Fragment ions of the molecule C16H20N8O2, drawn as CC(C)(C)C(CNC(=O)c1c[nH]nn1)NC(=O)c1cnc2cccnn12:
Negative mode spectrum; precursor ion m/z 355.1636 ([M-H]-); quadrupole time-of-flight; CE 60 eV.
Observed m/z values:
MZ:91.0293, rel_int:0.36
MZ:107.0358, rel_int:0.02, assignment:C4H3N4-
MZ:116.0256, rel_int:0.08, assignment:C6H2N3-
MZ:117.0327, rel_int:0.08
MZ:118.0406, rel_int:1.00, assignment:C6H4N3-
MZ:131.0486, rel_int:0.08
MZ:143.0360, rel_int:0.29, assignment:C7H3N4-
MZ:184.0629, rel_int:0.07, assignment:C9H6N5-
MZ:187.0624, rel_int:0.31, assignment:C9H7N4O-
MZ:193.1106, rel_int:0.02, assignment:C9H13N4O-
MZ:213.1141, rel_int:0.03, assignment:C12H13N4-
MZ:215.0943, rel_int:0.14, assignment:C11H11N4O-
